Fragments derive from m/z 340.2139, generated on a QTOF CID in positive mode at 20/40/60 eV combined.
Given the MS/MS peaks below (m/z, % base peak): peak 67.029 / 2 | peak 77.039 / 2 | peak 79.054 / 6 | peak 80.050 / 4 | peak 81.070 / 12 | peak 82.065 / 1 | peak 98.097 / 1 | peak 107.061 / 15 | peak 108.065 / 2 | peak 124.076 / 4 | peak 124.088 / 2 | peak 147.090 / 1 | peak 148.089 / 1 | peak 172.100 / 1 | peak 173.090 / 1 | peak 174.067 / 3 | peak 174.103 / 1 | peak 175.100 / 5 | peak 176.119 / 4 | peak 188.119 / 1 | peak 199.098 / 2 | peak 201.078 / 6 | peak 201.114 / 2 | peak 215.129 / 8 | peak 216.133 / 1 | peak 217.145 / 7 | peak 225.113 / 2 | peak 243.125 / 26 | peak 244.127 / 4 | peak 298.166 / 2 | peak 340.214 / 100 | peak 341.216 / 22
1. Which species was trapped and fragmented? [M+H]+
2. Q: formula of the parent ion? C19H26N5O+
3. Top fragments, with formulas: 243.125 C13H15N4O+, 217.145 C12H17N4+, 215.129 C12H15N4+, 107.061 C6H7N2+, 81.070 C6H9+
4. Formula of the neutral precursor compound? C19H25N5O
5. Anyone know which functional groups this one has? amide, piperidine, pyrrolidine, pyrazole, pyrimidine
6. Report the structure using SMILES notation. Cc1cc(C)nc(-n2cc(C(=O)N3CC4CCC3C4)c(C(C)C)n2)n1
